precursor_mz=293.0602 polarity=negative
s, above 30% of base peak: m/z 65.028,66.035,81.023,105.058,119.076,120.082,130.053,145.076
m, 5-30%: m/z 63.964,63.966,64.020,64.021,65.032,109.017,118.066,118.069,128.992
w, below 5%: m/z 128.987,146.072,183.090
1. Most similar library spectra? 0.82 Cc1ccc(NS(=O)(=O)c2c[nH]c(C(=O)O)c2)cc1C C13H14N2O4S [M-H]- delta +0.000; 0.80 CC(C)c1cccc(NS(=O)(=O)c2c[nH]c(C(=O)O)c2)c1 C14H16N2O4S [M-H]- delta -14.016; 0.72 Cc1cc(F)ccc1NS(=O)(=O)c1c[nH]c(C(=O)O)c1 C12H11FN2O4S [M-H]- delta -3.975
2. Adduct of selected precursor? [M-H]-
3. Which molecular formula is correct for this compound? C13H14N2O4S
4. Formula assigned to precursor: C13H13N2O4S-
5. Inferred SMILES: CCc1cccc(NS(=O)(=O)c2c[nH]c(C(=O)O)c2)c1
6. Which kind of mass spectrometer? Bruker timsTOF Pro 2
7. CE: 60 eV
8. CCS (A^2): 162.0
